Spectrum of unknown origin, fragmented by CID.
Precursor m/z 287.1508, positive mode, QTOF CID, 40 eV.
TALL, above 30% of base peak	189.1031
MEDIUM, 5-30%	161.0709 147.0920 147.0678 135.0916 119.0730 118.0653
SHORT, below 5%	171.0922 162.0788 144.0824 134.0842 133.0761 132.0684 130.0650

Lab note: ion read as [M+H]+, so M = 287.1508 - 1.0073 = 286.1435 Da.
Formula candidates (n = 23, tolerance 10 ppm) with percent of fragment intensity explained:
C15H18N4O2 +1.9 ppm, 99%
C12H19FN4O3 -2.1 ppm, 93%
C10H19ClN8 +4.9 ppm, 95%
C8H15FN10O +7.3 ppm, 100%
Candidate C15H18N4O2 preferred (+1.9 ppm, RDBE 9); candidates such as C8H15FN10O achieve the same coverage only with more heteroatom kinds.
Main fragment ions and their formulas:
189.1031 C11H13N2O+, loss of C4H6N2O
162.0788 C9H10N2O+, loss of C6H9N2O
161.0709 C9H9N2O+, loss of C6H10N2O
147.0920 C9H11N2+, loss of C6H8N2O2
135.0916 C8H11N2+, loss of C7H8N2O2
133.0761 C8H9N2+, loss of C7H10N2O2
132.0684 C8H8N2+, loss of C7H11N2O2
119.0730 C8H9N+, loss of C7H10N3O2
118.0653 C8H8N+, loss of C7H11N3O2
Fragment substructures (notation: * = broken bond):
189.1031 *C(C)Nc1ccc2c(c1)NC(=O)CC2
162.0788 *Nc1ccc2c(c1)NC(=O)CC2
161.0709 *Nc1ccc2c(c1)NC(=O)CC2
Structure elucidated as CCc1noc(C(C)Nc2ccc3c(c2)NC(=O)CC3)n1; its formula is C15H18N4O2.
